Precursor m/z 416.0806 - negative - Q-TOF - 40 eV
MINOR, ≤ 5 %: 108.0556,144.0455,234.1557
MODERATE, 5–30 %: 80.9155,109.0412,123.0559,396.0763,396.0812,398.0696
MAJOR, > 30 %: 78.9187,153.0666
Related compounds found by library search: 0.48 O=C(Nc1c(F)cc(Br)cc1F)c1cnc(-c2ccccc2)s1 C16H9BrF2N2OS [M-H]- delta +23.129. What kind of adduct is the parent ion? [M-H]-. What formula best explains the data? C17H22BrF2N3O2. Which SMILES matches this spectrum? O=C(NC1CCN(c2ccccc2Br)C1)C1COCCN1CC(F)F.
